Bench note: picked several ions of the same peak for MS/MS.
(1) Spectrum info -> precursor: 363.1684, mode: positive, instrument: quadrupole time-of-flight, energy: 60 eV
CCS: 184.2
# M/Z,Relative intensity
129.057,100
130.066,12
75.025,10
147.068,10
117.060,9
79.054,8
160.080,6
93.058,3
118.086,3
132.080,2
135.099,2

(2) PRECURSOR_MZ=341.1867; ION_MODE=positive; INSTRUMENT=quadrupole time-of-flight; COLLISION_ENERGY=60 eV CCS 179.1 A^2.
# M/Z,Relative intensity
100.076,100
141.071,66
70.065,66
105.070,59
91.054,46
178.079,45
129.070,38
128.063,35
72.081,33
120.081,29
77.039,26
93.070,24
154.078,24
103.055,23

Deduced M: 340.1792 from 363.1684 as [M+Na]+; 340.1794 from 341.1867 as [M+H]+.
formula	C20H24N2O3
fragments	from the [M+H]+ precursor, 178.079 C14H10+; 105.070 C8H9+; 100.076 C5H10NO+; 91.054 C7H7+; 70.065 C4H8N+
name	4-methyl-N-{[2-(phenoxymethyl)phenyl]methyl}morpholine-2-carboxamide
smiles	CN1CCOC(C(=O)NCc2ccccc2COc2ccccc2)C1
